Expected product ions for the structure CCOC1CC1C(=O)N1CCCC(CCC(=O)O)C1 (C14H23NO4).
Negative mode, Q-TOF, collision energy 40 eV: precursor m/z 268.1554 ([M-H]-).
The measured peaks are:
m/e	RelativeIntensity (%)	Ion
108.0459	100.0	C6H6NO-
96.0447	87.3	C5H6NO-
156.1030	73.4	C8H14NO2-
178.1229	60.5	C11H16NO-
82.0310	38.5	C4H4NO-
120.0457	31.1	C7H6NO-
176.1065	30.1	C11H14NO-
146.0581	22.5
268.1531	22.2	C14H22NO4-
196.1308	15.1
81.0216	15.1	C4H3NO-
CCS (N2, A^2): 165.0
